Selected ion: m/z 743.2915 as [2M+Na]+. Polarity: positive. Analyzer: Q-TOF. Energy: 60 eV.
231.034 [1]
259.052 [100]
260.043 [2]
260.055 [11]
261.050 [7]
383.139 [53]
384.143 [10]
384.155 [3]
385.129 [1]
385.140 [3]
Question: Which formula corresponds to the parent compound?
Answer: C19H24N2O3S
Question: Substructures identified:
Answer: sulfonamide, benzene ring, indole
Question: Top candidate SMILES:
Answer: C1CC1C1N(S(=O)(=O)c2c(C)n(C)c3ccccc23)CC12CCCO2
